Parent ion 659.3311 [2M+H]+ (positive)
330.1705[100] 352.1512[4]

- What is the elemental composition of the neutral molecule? C19H23NO4
- Which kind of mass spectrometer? Bruker timsTOF Pro 2
- Collision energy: 20 eV
- Collision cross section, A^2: 254.1
